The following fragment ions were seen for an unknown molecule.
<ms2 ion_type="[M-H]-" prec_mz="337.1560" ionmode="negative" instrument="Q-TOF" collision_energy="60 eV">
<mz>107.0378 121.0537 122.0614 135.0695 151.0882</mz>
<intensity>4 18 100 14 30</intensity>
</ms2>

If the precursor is [M-H]-, then M = 337.1560 + 1.0073 = 338.1633 Da.
10 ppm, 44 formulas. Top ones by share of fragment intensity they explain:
C20H22N2O3 +0.7 ppm, 100%
C13H22N8OS -1.3 ppm, 100%
C10H20F2N8O3 +1.9 ppm, 100%
C12H26N4O5S +2.6 ppm, 100%
C16H18N8O +8.6 ppm, 100%
Coverage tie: C20H22N2O3 and C16H18N8O. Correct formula C20H22N2O3, mass error +0.7 ppm, RDBE 11.
Fragments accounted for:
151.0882 C8H11N2O-, loss of C12H10O2
135.0695 C8H9NO-, loss of C12H12NO2
122.0614 C7H8NO-, loss of C13H13NO2
121.0537 C7H7NO-, loss of C13H14NO2
107.0378 C6H5NO-, loss of C14H16NO2
Portions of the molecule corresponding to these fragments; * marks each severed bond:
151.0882 *NCc1[nH]cc(C)c(=O)c1C
135.0695 *Cc1[nH]cc(C)c(=O)c1C
122.0614 *c1[nH]cc(C)c(=O)c1C
121.0537 *c1[nH]cc(C)c(=O)c1C
Record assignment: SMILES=N(Cc1[nH]cc(C)c(=O)c1C)C(=O)Cc1coc2cc(C)c(C)cc12; formula=C20H22N2O3
